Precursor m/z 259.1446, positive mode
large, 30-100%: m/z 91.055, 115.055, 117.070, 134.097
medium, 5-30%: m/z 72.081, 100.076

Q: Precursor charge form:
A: [M+H-NH3]+
Q: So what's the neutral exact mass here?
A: 275.1634
Q: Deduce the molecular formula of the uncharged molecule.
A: C15H21N3O2
Q: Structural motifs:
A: amide, urea, benzene ring
Q: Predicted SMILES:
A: CC(C)(CNC(=O)NC1CC1c1ccccc1)C(N)=O
Q: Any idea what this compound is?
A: 2,2-dimethyl-3-{[(2-phenylcyclopropyl)carbamoyl]amino}propanamide
Q: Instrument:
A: Bruker timsTOF Pro 2
Q: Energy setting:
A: 40 eV
Q: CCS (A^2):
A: 160.8
